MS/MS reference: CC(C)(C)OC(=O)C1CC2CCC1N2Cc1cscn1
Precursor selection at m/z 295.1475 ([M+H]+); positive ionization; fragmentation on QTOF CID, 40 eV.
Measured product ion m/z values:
# Abundant (30-100%)
98.006
# Less abundant (5-30%)
70.996 81.071 124.076 221.075 239.086
# Low abundance (0-5%)
79.055 80.050 107.050 141.012 154.087 178.069 193.044 193.080 203.065
CCS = 169.9
